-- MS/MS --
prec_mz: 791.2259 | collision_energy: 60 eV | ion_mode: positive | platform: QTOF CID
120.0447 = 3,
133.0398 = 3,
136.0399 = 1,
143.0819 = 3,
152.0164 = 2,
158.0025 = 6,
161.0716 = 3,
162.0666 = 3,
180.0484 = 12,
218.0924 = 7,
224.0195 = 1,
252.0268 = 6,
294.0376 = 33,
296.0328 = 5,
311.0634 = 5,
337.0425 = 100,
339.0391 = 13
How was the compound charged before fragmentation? [2M+H]+. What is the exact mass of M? 395.1086. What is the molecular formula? C16H21N5O3S2. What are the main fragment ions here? 337.0425 C13H13N4O3S2+. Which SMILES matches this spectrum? c1ccc(Nc2nnc(SCC(=O)NC(=O)NC(C)C)s2)c(OCC)c1.
